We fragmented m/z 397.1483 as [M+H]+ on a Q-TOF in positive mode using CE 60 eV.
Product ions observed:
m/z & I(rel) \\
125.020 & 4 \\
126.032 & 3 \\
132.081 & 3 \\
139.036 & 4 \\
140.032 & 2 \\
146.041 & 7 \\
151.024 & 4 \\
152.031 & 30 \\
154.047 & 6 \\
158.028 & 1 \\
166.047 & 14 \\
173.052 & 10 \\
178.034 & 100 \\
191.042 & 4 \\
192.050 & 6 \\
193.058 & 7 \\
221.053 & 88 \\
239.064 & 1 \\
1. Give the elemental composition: C21H18F2N4O2
2. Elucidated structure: Cc1cc(C(=O)Nc2ccc3c(c2)C(=O)N(C)CC3)nn1-c1ccc(F)cc1F
